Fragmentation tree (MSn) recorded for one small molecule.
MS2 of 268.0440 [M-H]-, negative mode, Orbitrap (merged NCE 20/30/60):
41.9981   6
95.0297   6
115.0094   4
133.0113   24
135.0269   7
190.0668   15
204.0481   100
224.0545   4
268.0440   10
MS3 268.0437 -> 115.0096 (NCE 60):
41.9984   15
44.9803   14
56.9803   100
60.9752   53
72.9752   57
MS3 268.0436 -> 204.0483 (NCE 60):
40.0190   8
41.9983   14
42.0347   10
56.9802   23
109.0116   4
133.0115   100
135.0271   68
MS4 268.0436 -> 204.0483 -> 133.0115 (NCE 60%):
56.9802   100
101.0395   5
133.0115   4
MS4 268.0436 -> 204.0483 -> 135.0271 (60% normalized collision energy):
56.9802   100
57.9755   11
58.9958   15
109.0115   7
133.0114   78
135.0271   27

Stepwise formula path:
C12H11FNO3S- -(C8H6FO2)-> C4H5NOS-
C12H11FNO3S- -(CHFO2)-> C11H10NOS- -(C3H5NO)-> C8H5S-
C12H11FNO3S- -(CHFO2)-> C11H10NOS- -(C3H3NO)-> C8H7S-
- Which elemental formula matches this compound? C12H12FNO3S
- Annotation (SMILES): O=C(O)C1CSC(Cc2ccccc2F)C(=O)N1
